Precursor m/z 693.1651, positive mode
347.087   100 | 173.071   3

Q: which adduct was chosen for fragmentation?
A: [2M+H]+
Q: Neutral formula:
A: C17H15FN2O3S
Q: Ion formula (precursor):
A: C34H31F2N4O6S2+
Q: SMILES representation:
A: Cc1ccc(S(=O)(=O)NCc2cc(=O)[nH]c3ccccc23)c(F)c1
Q: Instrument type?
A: Bruker timsTOF Pro 2
Q: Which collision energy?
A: 40 eV
Q: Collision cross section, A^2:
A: 249.7
